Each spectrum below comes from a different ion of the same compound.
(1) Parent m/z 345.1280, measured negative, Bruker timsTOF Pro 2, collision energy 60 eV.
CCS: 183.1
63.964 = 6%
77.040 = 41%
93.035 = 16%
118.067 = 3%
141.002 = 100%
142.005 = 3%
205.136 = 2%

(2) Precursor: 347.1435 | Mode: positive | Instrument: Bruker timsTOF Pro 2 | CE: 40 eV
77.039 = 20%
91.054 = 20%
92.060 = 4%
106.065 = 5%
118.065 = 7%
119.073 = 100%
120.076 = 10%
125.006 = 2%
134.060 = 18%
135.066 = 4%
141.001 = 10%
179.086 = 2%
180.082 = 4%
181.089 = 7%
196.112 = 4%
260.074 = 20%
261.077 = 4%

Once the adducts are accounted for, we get 346.1353 from 345.1280 as [M-H]-; 346.1362 from 347.1435 as [M+H]+.
Composition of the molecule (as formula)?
C18H22N2O3S
Product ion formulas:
from the [M-H]- precursor, 141.002 C6H5O2S-, 118.067 C8H8N-, 77.040 C6H5-, 63.964 O2S-
Which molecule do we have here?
N-{2-methyl-5-[(morpholin-4-yl)methyl]phenyl}benzenesulfonamide
Suggested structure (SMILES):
c1cccc(S(=O)(=O)Nc2cc(CN3CCOCC3)ccc2C)c1
